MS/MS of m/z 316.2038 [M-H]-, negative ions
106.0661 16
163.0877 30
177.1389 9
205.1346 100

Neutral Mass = 317.2103
Formula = C18H27N3O2
Fragments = 205.1346 C12H17N2O-, 163.0877 C9H11N2O-, 106.0661 C7H8N-
Smiles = c1(C(=O)N(C)C(C)C)cc(NC(=O)NC2CCCC2)ccc1C
Instrument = Bruker timsTOF Pro 2
Collision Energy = 40 eV
Ccs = 188.6
